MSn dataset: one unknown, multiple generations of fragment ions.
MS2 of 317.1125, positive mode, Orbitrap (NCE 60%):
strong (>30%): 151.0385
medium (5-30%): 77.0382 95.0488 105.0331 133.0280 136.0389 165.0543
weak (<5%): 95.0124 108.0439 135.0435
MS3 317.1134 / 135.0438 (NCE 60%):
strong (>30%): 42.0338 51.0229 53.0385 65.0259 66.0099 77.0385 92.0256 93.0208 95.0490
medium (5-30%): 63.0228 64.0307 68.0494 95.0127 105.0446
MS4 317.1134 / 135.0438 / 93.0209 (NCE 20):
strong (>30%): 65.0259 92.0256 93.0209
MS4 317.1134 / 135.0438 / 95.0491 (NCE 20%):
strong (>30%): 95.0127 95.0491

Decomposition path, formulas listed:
C16H17N2O5+, minus C8H10N2O3 gives C8H7O2+, minus C2O gives C6H7O+
1. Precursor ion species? [M+H]+
2. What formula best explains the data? C16H16N2O5
3. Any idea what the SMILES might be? COc1ccc(C(=O)NCc2ccc(OC)c(C(=O)O)c2)cn1
